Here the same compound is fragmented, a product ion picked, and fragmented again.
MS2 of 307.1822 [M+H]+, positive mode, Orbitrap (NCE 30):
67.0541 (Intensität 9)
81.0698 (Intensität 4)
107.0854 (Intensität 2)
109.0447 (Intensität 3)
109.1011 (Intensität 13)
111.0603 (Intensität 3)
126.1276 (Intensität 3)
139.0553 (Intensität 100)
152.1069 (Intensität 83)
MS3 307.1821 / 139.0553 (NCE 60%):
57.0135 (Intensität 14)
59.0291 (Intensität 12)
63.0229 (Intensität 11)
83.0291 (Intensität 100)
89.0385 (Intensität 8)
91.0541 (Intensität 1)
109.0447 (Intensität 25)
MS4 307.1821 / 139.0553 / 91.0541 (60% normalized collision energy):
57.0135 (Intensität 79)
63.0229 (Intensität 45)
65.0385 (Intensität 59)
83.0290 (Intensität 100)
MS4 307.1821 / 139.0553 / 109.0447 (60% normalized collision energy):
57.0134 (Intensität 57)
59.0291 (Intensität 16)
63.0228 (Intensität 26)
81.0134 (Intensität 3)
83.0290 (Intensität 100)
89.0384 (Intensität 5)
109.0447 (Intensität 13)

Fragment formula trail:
C17H24FN2O2+, minus C9H16N2O gives C8H8FO+, minus CHFO gives C7H7+
C17H24FN2O2+, minus C9H16N2O gives C8H8FO+, minus CH2O gives C7H6F+
1. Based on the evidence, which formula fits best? C17H23FN2O2
2. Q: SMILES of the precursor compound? COc1ccc(F)cc1CNC(=O)N1CCC2(CCC2)CC1
